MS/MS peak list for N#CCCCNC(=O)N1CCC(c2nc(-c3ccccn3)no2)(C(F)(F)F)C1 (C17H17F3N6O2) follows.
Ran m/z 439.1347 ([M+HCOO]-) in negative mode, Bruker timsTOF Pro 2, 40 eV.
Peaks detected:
peaks = [(119.025,7,"C6H3N2O-"),(139.031,19),(159.038,9),(196.051,19,"C11H6N3O-"),(223.062,40,"C12H7N4O-"),(228.048,3),(243.069,100,"C12H8FN4O-"),(244.076,2),(283.082,99,"C12H10F3N4O-")]
Collision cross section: 193.6
